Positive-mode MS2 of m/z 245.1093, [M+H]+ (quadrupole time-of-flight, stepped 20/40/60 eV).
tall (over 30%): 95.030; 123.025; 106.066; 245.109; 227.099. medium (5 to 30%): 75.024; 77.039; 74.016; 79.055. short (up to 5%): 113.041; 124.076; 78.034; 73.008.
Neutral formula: C14H13FN2O. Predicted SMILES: Cc1cccnc1CNC(=O)c1cccc(F)c1.
